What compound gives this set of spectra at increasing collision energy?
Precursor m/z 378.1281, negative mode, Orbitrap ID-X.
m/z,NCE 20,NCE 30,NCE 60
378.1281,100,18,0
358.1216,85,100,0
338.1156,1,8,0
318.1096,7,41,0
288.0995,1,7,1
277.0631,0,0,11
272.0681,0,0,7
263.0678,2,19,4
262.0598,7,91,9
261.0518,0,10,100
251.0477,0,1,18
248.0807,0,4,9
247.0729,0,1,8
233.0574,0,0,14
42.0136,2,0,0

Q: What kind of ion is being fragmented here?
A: [M-H]-
Q: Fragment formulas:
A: 358.1216 C16H14F2N7O-, 318.1096 C16H12N7O-, 263.0678 C13H7N6O-, 251.0477 C12H4FN6-, 233.0574 C12H5N6-
Q: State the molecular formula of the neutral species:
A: C16H16F3N7O
Q: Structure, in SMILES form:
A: N#Cc1cnc(Nc2cc(NCC3CNCCO3)c(C(F)(F)F)cn2)cn1
